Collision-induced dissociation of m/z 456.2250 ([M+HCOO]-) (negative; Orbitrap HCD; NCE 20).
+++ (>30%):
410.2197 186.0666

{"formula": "C22H29N5O3", "precursor_ion": "C23H30N5O5-", "neutral_losses": "CH2O2 (formic acid from the adduct) to 410.2197", "smiles": "CCC(CC)C(=O)N1CCC(NC(=O)Nc2ccc(Oc3cccnc3)nc2)CC1"}
